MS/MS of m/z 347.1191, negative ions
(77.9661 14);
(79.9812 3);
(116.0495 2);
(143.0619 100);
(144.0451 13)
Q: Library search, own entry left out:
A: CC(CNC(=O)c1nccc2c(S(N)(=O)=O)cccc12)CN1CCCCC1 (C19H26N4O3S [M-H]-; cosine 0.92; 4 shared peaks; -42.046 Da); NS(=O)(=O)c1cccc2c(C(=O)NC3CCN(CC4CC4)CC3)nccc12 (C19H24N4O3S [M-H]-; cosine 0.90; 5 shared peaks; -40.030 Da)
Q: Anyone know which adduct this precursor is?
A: [M-H]-
Q: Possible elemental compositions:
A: C13H27ClFO5P (-1.4 ppm), C16H20N4O3S (+2.2 ppm), C11H26FN2O5PS (-5.8 ppm), C9H25N4O6PS (+9.0 ppm), C12H22ClN6O2P (+9.6 ppm); 88 CHNOPSFCl formulas within 10 ppm
Q: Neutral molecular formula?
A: C16H20N4O3S
Q: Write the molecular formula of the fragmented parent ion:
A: C16H19N4O3S-
Q: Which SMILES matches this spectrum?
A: CN1CCC(NC(=O)c2nccc3c(S(N)(=O)=O)cccc23)CC1
Q: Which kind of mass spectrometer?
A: Bruker timsTOF Pro 2
Q: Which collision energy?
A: 60 eV
Q: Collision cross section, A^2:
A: 192.3
